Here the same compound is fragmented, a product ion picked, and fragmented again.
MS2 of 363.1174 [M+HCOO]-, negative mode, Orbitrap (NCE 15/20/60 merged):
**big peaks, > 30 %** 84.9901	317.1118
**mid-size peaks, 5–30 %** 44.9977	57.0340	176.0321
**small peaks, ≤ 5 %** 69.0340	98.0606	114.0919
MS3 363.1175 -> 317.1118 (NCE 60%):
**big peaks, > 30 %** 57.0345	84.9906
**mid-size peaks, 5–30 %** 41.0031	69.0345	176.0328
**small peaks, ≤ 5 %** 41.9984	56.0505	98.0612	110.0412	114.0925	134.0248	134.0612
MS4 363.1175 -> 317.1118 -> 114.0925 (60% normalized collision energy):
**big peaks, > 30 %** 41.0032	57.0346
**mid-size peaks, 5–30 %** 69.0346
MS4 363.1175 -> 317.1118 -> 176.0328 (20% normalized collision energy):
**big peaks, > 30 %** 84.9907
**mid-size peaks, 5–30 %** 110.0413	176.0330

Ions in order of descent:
C15H18F3N2O5- -(CH2O2)-> C14H16F3N2O3- -(C8H4F3NO2)-> C6H12NO-
C15H18F3N2O5- -(CH2O2)-> C14H16F3N2O3- -(C7H11NO2)-> C7H5F3NO-
Formula: C14H17F3N2O3
Smiles: CC1(O)CCN(C(=O)Nc2ccc(OC(F)(F)F)cc2)CC1
